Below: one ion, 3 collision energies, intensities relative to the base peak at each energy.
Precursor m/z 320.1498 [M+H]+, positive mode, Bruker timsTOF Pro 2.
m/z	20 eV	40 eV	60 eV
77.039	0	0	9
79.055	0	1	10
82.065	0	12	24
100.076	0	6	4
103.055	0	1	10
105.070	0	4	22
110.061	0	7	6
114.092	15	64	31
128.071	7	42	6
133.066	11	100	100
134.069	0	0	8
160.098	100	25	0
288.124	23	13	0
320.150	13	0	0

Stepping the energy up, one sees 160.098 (C7H14NO3+) lose its lead to 133.066 (C9H9O+).
{"fragments": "288.124 C16H18NO4+; 160.098 C7H14NO3+; 133.066 C9H9O+; 128.071 C6H10NO2+; 114.092 C6H12NO+; 105.070 C8H9+; 82.065 C5H8N+; 79.055 C6H7+", "formula": "C17H21NO5", "smiles": "COCC1(C(=O)O)CCCN1C(=O)Cc1ccc2c(c1)CCO2"}
